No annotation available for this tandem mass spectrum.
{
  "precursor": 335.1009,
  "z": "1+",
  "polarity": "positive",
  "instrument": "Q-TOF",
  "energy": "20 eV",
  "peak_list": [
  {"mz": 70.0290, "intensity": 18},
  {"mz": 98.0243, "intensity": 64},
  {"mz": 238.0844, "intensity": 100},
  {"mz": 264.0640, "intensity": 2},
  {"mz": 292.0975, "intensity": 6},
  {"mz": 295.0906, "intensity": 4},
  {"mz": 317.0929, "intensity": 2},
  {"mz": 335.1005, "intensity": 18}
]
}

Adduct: [M+H-NH3]+
Neutral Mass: 351.1195
Precursor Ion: C17H14F3N2O2+
Fragments: 295.0906 C17H12FN2O2+; 238.0844 C13H11F3N+; 98.0243 C4H4NO2+; 70.0290 C3H4NO+
Formula: C17H16F3N3O2
Rdbe: 10
Groups: amide, urea, benzene ring, trifluoromethyl
Smiles: C(N)(=O)NCCC(=O)Nc1ccc(-c2ccccc2)c(C(F)(F)F)c1
